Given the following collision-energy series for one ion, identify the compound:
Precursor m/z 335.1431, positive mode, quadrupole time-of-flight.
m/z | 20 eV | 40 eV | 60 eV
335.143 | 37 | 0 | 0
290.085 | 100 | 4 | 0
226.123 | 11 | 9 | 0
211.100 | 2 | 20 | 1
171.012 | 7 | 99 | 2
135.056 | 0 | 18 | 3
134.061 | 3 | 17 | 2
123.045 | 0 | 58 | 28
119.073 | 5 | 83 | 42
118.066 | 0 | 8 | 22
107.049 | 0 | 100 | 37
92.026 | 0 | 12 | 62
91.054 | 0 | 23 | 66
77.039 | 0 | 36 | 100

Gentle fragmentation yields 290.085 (C15H16NO3S+) as the main ion, while stronger fragmentation makes 77.039 (C6H5+) the main ion.
1. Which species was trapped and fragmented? [M+H]+
2. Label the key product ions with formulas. 290.085 C15H16NO3S+, 171.012 C7H7O3S+, 119.073 C8H9N+, 118.066 C8H8N+, 107.049 C7H7O+, 92.026 C6H4O+, 91.054 C7H7+, 77.039 C6H5+
3. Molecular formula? C17H22N2O3S
4. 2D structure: COc1ccc(S(=O)(=O)Nc2cc(CN(C)C)ccc2C)cc1
